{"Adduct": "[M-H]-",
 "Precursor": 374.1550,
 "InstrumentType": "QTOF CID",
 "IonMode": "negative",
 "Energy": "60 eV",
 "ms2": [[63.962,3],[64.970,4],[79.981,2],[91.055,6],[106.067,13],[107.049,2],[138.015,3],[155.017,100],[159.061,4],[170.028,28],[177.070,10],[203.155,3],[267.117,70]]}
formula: C19H25N3O3S
smiles: O=S(=O)(NCC1CCCN(Cc2ncccc2O)C1)c1ccc(C)cc1
